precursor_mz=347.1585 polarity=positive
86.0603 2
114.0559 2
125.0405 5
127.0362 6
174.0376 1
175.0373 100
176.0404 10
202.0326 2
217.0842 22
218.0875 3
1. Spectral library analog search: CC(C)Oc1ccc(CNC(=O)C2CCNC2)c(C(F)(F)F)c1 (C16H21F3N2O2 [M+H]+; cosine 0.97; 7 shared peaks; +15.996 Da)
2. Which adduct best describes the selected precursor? [M+H]+
3. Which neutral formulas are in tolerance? C16H21F3N2O3 (+2.3 ppm), C15H26ClF3O3 (-3.0 ppm), C12H28Cl2N4O3 (-7.6 ppm); 66 CHNOPSFCl formulas within 10 ppm
4. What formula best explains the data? C16H21F3N2O3
5. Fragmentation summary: 217.0842 C11H12F3O+, 175.0373 C8H6F3O+
6. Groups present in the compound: amide; benzene ring; trifluoromethyl
7. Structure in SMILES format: CC(=O)NC(C)C(=O)NCc1ccc(OC(C)C)cc1C(F)(F)F
8. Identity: 2-acetamido-N-{[4-(propan-2-yloxy)-2-(trifluoromethyl)phenyl]methyl}propanamide
9. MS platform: Bruker timsTOF Pro 2
10. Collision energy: 20/40/60 eV combined
11. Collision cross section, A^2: 182.6
